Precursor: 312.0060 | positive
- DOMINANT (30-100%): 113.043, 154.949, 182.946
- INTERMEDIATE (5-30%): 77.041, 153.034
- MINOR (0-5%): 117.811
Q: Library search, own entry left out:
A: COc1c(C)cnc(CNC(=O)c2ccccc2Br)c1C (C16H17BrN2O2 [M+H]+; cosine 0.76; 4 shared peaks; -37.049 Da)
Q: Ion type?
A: [M+H-H2O]+
Q: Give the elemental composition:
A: C13H16BrNO2S
Q: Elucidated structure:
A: O=C(NCC1(O)CCSCC1)c1ccccc1Br
Q: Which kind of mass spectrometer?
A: Bruker timsTOF Pro 2
Q: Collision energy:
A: 60 eV
Q: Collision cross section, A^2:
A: 164.3
